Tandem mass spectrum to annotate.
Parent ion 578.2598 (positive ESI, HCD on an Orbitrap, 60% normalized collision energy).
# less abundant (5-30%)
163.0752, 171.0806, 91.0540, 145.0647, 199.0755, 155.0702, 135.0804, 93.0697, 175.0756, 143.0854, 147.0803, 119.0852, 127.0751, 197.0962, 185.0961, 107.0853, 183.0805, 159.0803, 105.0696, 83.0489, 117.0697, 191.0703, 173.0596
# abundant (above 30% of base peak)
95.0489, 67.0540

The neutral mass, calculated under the [M+NH4]+ assumption, is 578.2598 - 18.0338 = 560.2260 Da.
We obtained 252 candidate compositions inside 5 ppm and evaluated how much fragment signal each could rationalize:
C32H39Cl2FO3 -0.1 ppm, 100%
C24H33N8O6P -0.2 ppm, 100%
C25H32F4N4O6 +0.3 ppm, 100%
C29H36O11 +0.4 ppm, 100%
C25H33ClN8O5 -0.5 ppm, 100%
Tied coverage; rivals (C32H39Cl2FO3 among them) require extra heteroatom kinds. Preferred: C29H36O11, +0.4 ppm, RDBE 12.
With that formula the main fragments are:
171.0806 C12H11O+, loss of C17H29NO10
163.0752 C10H11O2+, loss of C19H29NO9
95.0489 C6H7O+, loss of C23H33NO10
91.0540 C7H7+, loss of C22H33NO11
67.0540 C5H7+, loss of C24H33NO11
Output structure C12OC13C1CC(=O)OC(c4ccoc4)C1(C)CCC3C1(C)C(=O)C2(O)C(OC(C)=O)C(C)(C)C1C(O)C(=O)OC, formula C29H36O11.
Because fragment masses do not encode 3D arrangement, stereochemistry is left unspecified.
